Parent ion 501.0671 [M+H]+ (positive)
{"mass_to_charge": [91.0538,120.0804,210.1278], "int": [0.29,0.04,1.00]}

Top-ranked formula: C23H21IN2O3. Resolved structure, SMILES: O=C(O)c1cc(I)ccc1NC(=O)C(Cc1ccccc1)NCc1ccccc1. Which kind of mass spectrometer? Orbitrap ID-X. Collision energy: NCE 30.
